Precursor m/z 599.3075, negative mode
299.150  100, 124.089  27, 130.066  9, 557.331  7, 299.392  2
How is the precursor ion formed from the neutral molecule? [2M-H]-. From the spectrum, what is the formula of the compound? C16H20N4O2. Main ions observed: 299.150 C16H19N4O2-; 130.066 C9H8N-; 124.089 C6H10N3-. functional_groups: carboxylic acid; tertiary amine; benzene ring. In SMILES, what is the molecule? CCc1nnc(CN2Cc3ccccc3C(C(=O)O)C2)n1C. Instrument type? Bruker timsTOF Pro 2. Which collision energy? 20/40/60 eV combined. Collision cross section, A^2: 232.7.
